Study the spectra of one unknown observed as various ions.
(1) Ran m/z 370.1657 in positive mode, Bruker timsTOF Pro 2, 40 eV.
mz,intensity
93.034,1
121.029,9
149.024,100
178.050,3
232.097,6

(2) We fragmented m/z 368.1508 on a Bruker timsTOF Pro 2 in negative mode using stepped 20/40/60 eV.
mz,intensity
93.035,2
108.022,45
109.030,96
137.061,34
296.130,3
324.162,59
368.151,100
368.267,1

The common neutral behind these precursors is 369.1584 from 370.1657 as [M+H]+; 369.1581 from 368.1508 as [M-H]-.
Suggest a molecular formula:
C21H23NO5
Which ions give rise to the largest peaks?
from the [M-H]- precursor, 324.162 C20H22NO3-; 137.061 C8H9O2-; 109.030 C6H5O2-; 108.022 C6H4O2-
Putative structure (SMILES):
O=C(O)c1ccc(C(=O)N2CCC(Oc3ccccc3OCC)CC2)cc1
Name:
4-[4-(2-ethoxyphenoxy)piperidine-1-carbonyl]benzoic acid
